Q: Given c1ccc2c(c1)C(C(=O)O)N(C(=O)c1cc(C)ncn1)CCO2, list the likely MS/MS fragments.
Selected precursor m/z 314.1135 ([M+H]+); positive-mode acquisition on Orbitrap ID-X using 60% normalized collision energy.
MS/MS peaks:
164.0819 [18] = C8H10N3O+, 148.0756 [4] = C9H10NO+,
146.0713 [3] = C8H8N3+, 139.0501 [8],
133.0283 [5] = C8H5O2+, 131.0491 [2] = C9H7O+,
120.0554 [46] = C6H6N3+, 111.0551 [3],
105.0332 [4] = C7H5O+, 95.0601 [8] = C5H7N2+,
93.0444 [100] = C5H5N2+, 66.0335 [37],
52.0180 [9] = C3H2N+, 45.0333 [19] = C2H5O+
